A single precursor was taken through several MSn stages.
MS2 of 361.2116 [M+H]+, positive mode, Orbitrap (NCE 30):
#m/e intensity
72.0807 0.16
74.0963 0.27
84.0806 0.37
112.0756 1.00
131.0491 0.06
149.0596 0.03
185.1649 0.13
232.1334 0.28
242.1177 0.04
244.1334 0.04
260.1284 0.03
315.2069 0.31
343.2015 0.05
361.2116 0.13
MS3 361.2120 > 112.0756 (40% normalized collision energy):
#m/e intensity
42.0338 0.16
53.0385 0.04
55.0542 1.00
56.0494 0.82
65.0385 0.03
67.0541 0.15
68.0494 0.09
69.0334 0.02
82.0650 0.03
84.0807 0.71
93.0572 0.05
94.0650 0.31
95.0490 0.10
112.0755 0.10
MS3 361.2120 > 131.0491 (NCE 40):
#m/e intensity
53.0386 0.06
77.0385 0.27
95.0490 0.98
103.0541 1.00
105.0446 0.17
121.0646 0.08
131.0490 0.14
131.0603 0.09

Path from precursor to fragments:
C20H29N2O4+ -(C14H19NO3)-> C6H10NO+
C20H29N2O4+ -(C11H22N2O3)-> C9H7O+
Q: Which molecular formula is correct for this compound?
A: C20H28N2O4
Q: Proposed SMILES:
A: C1CC(C(=O)N(C)C(C)C)CCN1C(=O)CCc1ccc(C(=O)O)cc1
